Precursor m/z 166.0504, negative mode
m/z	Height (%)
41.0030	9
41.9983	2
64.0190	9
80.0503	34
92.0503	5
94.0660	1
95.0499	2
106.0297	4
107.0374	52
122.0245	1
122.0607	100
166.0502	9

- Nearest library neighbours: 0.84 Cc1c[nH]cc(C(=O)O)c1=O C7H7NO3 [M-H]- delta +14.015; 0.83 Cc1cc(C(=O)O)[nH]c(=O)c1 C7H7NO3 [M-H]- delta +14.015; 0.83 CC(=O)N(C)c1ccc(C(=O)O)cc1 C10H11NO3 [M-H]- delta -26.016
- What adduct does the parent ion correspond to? [M-H]-
- Neutral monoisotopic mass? 167.0582
- Identify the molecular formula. C8H9NO3
- Can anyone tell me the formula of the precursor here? C8H8NO3-
- What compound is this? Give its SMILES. Cc1ccn(CC(=O)O)c(=O)c1
- MS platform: Orbitrap ID-X, MSn scans merged into one pseudo-MS2
- Energy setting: NCE 15/20/40/60 merged
